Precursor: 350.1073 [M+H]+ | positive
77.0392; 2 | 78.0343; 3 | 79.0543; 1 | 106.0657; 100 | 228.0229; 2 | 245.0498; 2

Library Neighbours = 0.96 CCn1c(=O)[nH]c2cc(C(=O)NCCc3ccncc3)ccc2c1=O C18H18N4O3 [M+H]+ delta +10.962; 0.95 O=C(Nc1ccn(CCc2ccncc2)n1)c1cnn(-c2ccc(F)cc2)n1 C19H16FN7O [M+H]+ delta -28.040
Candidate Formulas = C18H15N5OS (+0.8 ppm), C19H16N3O2P (+5.8 ppm), C11H22Cl2FN3O4 (+8.3 ppm), C10H22ClFN3O5P (+8.8 ppm), C8H18F3N7OS2 (+9.7 ppm); 84 CHNOPSFCl formulas within 10 ppm
Formula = C18H15N5OS
Rdbe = 14
Groups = thioether, benzene ring, pyridine, pyrazole, pyrimidine
Smiles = O=c1[nH]c(SCCc2cccnc2)nc2c1cnn2-c1ccccc1
Instrument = Bruker timsTOF Pro 2
Collision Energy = 40 eV
Ccs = 173.9
